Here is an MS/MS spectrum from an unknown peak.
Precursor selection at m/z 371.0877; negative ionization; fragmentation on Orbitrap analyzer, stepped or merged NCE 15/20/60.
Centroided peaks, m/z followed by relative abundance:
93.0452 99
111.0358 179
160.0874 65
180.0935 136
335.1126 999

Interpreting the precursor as [M+Cl]- gives M = 371.0877 - 34.9694, i.e. 336.1183 Da.
Tolerance 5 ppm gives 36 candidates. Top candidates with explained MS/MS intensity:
C18H21FO3S -3.7 ppm, 77%
C14H12N10O -3.7 ppm, 88%
C12H20F4O6 -3.9 ppm, 68%
C16H15F3N4O -4.5 ppm, 100%
C11H21N4O6P -4.7 ppm, 96%
Top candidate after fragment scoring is C16H15F3N4O at -4.5 ppm with RDBE 10.
Breaking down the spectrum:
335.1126 C16H14F3N4O-, loss of hydrogen chloride (ClH)
180.0935 C9H11FN3-, loss of C7H4ClF2NO
160.0874 C9H10N3-, loss of C7H5ClF3NO
111.0358 C5H4FN2-, loss of C11H11ClF2N2O
93.0452 C5H5N2-, loss of C11H10ClF3N2O
Portions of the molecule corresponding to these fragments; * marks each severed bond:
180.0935 *N1CCN(c2ncccc2F)CC1
160.0874 *c1cccnc1N1CCN(*)CC1
111.0358 *N(*)c1ncccc1F
Correct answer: O=C(Nc1cc(F)cc(F)c1)N1CCN(c2ncccc2F)CC1 with formula C16H15F3N4O
